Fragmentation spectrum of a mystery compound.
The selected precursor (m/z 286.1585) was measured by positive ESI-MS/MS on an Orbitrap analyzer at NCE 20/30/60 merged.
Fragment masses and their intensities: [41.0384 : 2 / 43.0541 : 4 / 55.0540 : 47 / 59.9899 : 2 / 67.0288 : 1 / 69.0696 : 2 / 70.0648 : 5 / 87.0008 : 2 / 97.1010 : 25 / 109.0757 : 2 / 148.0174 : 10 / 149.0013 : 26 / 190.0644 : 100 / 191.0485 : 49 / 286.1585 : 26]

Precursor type [M+H]+; M(neutral) = 286.1585 - 1.0073 = 285.1512 Da.
Of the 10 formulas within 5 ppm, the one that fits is C13H23N3O2S (+0.4 ppm, RDBE 4).
Annotated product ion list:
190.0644 C6H12N3O2S+, loss of C7H12
148.0174 C3H6N3O2S+, loss of C10H18
97.1010 C7H13+, loss of C6H11N3O2S
70.0648 C4H8N+, loss of C9H16N2O2S
55.0540 C4H7+, loss of C9H17N3O2S
43.0541 C3H7+, loss of C10H17N3O2S
Annotation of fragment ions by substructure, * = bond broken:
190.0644 *NS(=O)(=O)c1cn(C(C)C)cn1
148.0174 *NS(=O)(=O)c1cn(*)cn1
97.1010 *C1CCCC1(C)C
55.0540 *CC(*)(C)C
The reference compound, CC(C)n1cnc(S(=O)(=O)NC2CCCC2(C)C)c1, has the formula C13H23N3O2S.
